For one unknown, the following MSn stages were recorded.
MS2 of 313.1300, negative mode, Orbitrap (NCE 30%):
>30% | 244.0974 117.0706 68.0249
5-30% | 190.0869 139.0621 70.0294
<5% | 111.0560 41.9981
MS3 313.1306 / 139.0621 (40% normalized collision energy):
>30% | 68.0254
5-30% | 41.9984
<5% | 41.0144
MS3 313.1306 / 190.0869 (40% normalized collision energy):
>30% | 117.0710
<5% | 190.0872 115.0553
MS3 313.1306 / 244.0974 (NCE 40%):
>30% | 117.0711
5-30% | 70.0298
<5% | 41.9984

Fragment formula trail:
C16H17N4O3-, minus C11H10O2 gives C5H7N4O-
C16H17N4O3-, minus C5H5N3O gives C11H12NO2-
C16H17N4O3-, minus C2H3N3 gives C14H14NO3-
adduct: [M-H]-
formula: C16H18N4O3
smiles: O=C(O)C1CN(C(=O)CCn2ccnn2)CC1c1ccccc1
